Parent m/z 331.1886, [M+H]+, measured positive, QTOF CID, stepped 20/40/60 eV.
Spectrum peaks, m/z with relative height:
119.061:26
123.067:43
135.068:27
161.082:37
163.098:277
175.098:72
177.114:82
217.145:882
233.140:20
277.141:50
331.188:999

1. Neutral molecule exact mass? 330.1804
2. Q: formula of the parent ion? C16H23N6O2+
3. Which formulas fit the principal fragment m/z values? 277.141 C12H17N6O2+, 217.145 C12H17N4+, 177.114 C9H13N4+, 175.098 C9H11N4+, 163.098 C8H11N4+, 161.082 C8H9N4+, 123.067 C5H7N4+
4. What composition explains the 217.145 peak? C12H17N4+
5. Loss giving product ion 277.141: C4H6
6. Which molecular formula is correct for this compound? C16H22N6O2
7. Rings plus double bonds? 9
8. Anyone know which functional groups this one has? alcohol, aniline nitrogen, pyrrolidine, pyrazole, pyrimidine
9. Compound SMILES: Cn1cc(OC2CN(c3cc(NCC4CC4)ncn3)CC2O)cn1
10. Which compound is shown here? (3R,4R)-1-{6-[(cyclopropylmethyl)amino]pyrimidin-4-yl}-4-[(1-methyl-1H-pyrazol-4-yl)oxy]pyrrolidin-3-ol
